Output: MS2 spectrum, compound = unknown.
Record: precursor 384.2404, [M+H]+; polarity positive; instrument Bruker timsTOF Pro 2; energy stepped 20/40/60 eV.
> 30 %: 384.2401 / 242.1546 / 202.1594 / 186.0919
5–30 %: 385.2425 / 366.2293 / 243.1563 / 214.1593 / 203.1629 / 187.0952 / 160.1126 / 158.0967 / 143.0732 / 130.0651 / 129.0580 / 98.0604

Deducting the [M+H]+ adduct from the precursor gives 384.2404 - 1.0073 = 383.2331 Da.
Within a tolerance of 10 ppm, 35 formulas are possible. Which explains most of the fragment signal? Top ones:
C13H31ClFN9O +1.9 ppm, 75%
C12H31FN9O2P +2.3 ppm, 86%
C21H29N5O2 +2.6 ppm, 88%
C16H30ClN9 +4.8 ppm, 77%
C16H27F2N9 -6.8 ppm, 55%
Looks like C21H29N5O2 is the answer: fragments fit, +2.6 ppm, RDBE 10.
Working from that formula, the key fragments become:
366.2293 C21H28N5O+, loss of water (H2O)
98.0604 C5H8NO+, loss of C16H22N4O
Compound: CCCc1c(C(=O)NC2CCN(C)C2=O)nnn1-c1ccc(C(C)(C)C)cc1; Formula: C21H29N5O2
